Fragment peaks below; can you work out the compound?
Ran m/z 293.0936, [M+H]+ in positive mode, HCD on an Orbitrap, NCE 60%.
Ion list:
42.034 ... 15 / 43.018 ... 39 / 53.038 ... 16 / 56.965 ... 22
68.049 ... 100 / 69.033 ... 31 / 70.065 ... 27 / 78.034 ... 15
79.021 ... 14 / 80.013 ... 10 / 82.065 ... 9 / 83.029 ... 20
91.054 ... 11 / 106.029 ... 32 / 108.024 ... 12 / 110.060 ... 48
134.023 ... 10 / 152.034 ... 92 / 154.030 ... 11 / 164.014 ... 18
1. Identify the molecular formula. C14H13FN2O4
2. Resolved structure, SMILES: Cc1noc(C)c1CC(=O)Nc1ccc(F)c(C(=O)O)c1
